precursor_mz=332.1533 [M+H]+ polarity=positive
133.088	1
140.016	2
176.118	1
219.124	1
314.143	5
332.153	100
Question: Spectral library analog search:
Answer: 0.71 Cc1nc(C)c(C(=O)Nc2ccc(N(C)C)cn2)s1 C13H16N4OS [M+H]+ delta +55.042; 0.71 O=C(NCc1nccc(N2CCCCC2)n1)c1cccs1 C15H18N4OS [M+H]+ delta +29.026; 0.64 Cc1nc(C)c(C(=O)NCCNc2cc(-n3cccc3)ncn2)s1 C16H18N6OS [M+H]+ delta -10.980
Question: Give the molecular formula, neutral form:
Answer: C16H21N5OS
Question: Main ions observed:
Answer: 314.143 C16H20N5S+
Question: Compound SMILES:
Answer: C1CCN(c2cc(C)nc(CNC(=O)c3sc(C)nc3C)n2)C1
Question: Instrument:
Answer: Orbitrap ID-X
Question: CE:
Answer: NCE 20%
